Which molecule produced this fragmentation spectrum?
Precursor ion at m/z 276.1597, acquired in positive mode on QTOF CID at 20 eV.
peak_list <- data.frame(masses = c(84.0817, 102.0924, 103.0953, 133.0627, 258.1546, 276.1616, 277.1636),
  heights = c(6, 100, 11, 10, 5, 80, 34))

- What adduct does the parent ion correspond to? [M+H]+
- Assign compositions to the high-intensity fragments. 102.0924 C5H12NO+, 84.0817 C5H10N+
- To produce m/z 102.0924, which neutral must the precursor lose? C11H10O2
- What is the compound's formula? C16H21NO3
- Functional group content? amide, alcohol, benzene ring, pyrrolidine
- Annotated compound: 2-(3,4-dihydro-2H-1-benzopyran-4-yl)-1-[2-(hydroxymethyl)pyrrolidin-1-yl]ethan-1-one
- Which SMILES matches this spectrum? O=C(CC1CCOc2ccccc21)N1CCCC1CO
